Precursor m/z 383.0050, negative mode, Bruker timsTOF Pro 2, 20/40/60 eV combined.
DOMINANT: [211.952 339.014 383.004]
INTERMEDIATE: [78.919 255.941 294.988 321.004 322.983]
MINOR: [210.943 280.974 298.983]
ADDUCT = [M-H]-
FORMULA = C15H14BrFN2O4
FRAGMENTS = 339.014 C14H13BrFN2O2-; 322.983 C13H9BrFN2O2-; 321.004 C14H11BrFN2O-; 280.974 C11H7BrFN2O-; 211.952 C8H4BrFN-; 78.919 Br-
SMILES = C1COC(CC(=O)O)CN1C(=O)c1cc2c(F)cc(Br)cc2[nH]1
